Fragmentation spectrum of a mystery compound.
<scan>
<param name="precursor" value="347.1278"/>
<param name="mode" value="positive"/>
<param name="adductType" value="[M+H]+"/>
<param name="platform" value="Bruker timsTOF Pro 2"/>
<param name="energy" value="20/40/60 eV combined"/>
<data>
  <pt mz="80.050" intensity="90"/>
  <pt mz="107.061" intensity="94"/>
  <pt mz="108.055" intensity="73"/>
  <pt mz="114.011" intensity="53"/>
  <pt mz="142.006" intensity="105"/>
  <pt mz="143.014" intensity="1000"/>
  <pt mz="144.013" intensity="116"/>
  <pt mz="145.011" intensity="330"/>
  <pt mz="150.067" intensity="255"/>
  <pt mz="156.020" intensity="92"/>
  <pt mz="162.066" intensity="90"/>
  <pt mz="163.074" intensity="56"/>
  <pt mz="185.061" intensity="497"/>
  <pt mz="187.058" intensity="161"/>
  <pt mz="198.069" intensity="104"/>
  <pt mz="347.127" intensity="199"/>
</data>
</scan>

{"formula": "C17H19ClN4O2", "smiles": "CCCOc1ccc(Cl)cc1NCc1cc(-c2cnn(C)c2)no1"}
